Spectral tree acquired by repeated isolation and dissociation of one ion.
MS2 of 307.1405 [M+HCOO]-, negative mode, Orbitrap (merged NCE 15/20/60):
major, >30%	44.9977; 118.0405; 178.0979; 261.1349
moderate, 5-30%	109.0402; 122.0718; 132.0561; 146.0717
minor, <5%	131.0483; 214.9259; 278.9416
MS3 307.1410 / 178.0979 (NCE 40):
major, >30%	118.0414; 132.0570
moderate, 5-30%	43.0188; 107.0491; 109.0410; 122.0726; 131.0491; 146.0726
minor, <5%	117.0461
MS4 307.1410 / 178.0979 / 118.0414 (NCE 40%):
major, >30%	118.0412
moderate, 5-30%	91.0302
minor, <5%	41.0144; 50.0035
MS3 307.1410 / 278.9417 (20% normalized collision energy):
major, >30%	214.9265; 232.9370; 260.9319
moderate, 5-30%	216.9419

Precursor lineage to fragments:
C14H19N4O4-, minus C5H7NO3 gives C9H12N3O-, minus C3H8O gives C6H4N3-
formula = C13H18N4O2
smiles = O=C(Nc1cccnc1N1CCOCC1)NC1CC1
